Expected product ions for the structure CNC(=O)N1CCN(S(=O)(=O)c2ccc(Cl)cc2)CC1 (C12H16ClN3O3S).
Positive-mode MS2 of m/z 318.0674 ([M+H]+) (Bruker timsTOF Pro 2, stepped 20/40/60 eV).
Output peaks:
mass=85.076;height=59, mass=111.000;height=17, mass=261.047;height=100
